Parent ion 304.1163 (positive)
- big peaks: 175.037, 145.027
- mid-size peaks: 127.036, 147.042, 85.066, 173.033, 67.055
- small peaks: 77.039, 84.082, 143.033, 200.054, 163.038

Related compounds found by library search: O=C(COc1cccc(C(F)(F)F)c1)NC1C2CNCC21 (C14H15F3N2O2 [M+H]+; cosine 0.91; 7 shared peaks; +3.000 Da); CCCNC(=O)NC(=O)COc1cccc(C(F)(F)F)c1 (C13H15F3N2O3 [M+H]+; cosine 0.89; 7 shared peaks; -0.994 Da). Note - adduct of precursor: [M+H]+. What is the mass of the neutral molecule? 303.1082. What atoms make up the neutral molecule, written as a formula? C14H16F3NO3. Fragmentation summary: 175.037 C8H6F3O+; 147.042 C7H6F3+; 145.027 C7H4F3+. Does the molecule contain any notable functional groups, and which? amide, benzene ring, trifluoromethyl. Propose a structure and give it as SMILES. O=C(COc1cccc(C(F)(F)F)c1)NCC1CCCO1. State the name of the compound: N-[(oxolan-2-yl)methyl]-2-[3-(trifluoromethyl)phenoxy]acetamide. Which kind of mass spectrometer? Bruker timsTOF Pro 2. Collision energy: 40 eV. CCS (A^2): 169.3.
